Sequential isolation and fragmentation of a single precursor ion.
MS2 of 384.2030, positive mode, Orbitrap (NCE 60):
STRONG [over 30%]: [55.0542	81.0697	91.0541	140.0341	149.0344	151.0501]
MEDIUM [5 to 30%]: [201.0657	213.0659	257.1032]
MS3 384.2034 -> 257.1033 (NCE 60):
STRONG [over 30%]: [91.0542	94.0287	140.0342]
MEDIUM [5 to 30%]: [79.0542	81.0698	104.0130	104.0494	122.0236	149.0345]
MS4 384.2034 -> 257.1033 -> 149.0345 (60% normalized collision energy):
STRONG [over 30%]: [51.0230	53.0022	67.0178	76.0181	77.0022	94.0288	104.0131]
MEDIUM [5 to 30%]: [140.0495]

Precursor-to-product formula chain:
C20H26N5O3+ -(C7H13NO)-> C13H13N4O2+
Q: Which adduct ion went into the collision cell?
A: [M+H]+
Q: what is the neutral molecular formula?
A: C20H25N5O3
Q: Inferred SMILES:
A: CC1CCCN(C(=O)C(Cc2cn(-c3cncc(C(=O)O)c3)nn2)C2CC2)C1
Q: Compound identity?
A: 5-{4-[2-cyclopropyl-3-(3-methylpiperidin-1-yl)-3-oxopropyl]-1H-1,2,3-triazol-1-yl}pyridine-3-carboxylic acid
